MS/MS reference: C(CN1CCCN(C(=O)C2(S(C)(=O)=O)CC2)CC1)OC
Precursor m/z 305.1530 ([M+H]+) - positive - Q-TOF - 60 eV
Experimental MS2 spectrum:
78.9855 48
80.0503 12
82.0657 14
84.0815 11
85.0290 12
136.0761 19
146.0276 18
147.0114 100
Ion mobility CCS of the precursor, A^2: 164.1
